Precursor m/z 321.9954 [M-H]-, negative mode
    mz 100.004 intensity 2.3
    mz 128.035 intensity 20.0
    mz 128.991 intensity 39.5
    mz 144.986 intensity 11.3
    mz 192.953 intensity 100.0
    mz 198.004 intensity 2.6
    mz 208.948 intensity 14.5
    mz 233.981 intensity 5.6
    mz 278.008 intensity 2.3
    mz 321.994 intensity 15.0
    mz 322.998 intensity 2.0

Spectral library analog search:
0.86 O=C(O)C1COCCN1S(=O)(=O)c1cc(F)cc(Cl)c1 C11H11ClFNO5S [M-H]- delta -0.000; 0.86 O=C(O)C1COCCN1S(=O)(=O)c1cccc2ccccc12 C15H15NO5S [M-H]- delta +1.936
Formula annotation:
C11H11ClFNO5S
Present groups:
carboxylic acid, sulfonamide, benzene ring, morpholine, aryl fluoride, aryl chloride
Annotated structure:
O=C(O)C1COCCN1S(=O)(=O)c1ccc(F)cc1Cl
What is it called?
4-(2-chloro-4-fluorobenzenesulfonyl)morpholine-3-carboxylic acid
MS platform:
Bruker timsTOF Pro 2
Which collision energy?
stepped 20/40/60 eV
Collision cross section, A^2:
162.5
